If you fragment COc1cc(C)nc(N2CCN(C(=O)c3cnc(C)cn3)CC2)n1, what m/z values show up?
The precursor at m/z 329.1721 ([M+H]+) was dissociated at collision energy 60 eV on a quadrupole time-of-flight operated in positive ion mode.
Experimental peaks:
83.062 6 C4H7N2+
93.046 100 C5H5N2+
120.057 50 C6H6N3+
123.056 12 C6H7N2O+
150.067 5 C7H8N3O+
151.075 5
164.083 6 C8H10N3O+
166.099 11 C8H12N3O+
